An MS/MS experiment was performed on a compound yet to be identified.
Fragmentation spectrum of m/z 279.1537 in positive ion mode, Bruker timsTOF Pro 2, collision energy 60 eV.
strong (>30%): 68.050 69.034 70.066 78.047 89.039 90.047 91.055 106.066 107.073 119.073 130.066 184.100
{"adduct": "[M+H]+", "formula": "C15H22N2OS", "rdbe": "6", "groups": "amide, secondary amine, thioether, benzene ring, pyrrolidine", "smiles": "CC(C)SCc1cccc(NC(=O)C2CCNC2)c1"}
